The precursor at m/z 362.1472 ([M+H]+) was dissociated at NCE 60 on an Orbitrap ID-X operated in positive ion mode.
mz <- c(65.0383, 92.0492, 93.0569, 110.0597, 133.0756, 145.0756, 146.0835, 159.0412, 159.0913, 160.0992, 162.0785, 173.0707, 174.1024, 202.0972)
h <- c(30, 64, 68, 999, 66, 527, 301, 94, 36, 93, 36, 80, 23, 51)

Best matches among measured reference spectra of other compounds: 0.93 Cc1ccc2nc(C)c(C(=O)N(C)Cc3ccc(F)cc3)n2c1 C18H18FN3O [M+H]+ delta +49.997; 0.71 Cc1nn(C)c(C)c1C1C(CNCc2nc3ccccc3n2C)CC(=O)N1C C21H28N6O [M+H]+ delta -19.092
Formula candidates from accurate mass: C19H18F3N3O (-0.8 ppm), C15H24ClN3O5 (-1.5 ppm), C22H17F2N3 (+2.4 ppm); 37 CHNOPSFCl formulas within 5 ppm
Suggest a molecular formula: C19H18F3N3O
What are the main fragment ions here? 173.0707 C10H9N2O+, 159.0412 C8H6F3+, 146.0835 C9H10N2+, 145.0756 C9H9N2+, 133.0756 C8H9N2+
Propose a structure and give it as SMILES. Cc1ccn2c(C(=O)N(C)Cc3cccc(C(F)(F)F)c3)c(C)nc2c1
